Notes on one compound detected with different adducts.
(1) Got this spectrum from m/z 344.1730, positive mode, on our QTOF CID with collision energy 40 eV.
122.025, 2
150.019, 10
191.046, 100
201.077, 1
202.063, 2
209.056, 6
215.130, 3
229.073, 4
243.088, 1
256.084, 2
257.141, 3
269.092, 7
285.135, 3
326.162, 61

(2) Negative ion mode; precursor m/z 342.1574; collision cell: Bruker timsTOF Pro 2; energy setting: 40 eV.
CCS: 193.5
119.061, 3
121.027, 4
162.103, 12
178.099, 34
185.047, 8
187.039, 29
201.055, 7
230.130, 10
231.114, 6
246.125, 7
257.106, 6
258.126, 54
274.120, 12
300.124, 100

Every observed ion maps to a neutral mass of 343.1657 from 344.1730 as [M+H]+; 343.1647 from 342.1574 as [M-H]-.
1. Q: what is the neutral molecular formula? C17H21N5O3
2. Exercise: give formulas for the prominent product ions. from the [M-H]- precursor, 178.099 C9H12N3O-; 162.103 C9H12N3-
3. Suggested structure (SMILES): Cc1oc2ncn(C)c(=O)c2c1C(=O)Nc1cc(CC(C)(C)C)n[nH]1
4. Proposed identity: N-[3-(2,2-dimethylpropyl)-1H-pyrazol-5-yl]-3,6-dimethyl-4-oxo-3H,4H-furo[2,3-d]pyrimidine-5-carboxamide
